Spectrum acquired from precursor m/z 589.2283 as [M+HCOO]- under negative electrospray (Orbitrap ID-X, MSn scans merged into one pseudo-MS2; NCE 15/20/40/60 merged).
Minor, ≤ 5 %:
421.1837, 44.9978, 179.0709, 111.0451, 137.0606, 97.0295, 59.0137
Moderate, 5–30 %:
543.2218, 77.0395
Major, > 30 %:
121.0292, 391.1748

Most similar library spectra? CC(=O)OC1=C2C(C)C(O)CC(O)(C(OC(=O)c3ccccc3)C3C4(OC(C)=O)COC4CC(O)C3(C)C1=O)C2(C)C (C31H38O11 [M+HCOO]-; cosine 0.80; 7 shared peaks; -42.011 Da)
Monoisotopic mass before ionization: 544.2308
Chemical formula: C29H36O10
Formula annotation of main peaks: 543.2218 C29H35O10-; 391.1748 C21H27O7-; 121.0292 C7H5O2-; 77.0395 C6H5-; 44.9978 CHO2-
Molecule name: 10-Deacetylbaccatin III
Please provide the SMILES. CC(=O)OC12COC1CC(O)C1(C)C(=O)C(O)C3=C(C)C(O)CC(O)(C(OC(=O)c4ccccc4)C21)C3(C)C
Most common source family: Taxaceae
